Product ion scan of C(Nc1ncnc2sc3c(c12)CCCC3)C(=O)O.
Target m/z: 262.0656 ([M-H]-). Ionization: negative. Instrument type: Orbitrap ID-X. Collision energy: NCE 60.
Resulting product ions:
56.9799 (63), 57.9752 (35), 111.0017 (23), 131.0608 (32), 162.0124 (14, C7H4N3S-), 162.0376 (38), 163.0327 (11, C8H7N2S-), 175.0202 (100, C8H5N3S-), 176.0407 (19, C9H8N2S-), 187.0327 (49, C10H7N2S-), 189.0484 (32, C10H9N2S-), 190.0437 (63, C9H8N3S-), 191.0639 (10, C10H11N2S-), 202.0435 (11, C10H8N3S-), 216.0591 (17, C11H10N3S-), 218.0749 (27, C11H12N3S-)
